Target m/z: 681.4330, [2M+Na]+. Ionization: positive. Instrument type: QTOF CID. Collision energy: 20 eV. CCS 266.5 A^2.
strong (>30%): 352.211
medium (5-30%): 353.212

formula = C18H27N5O
precursor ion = C36H54N10NaO2+
fragments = 352.211 C18H27N5NaO+
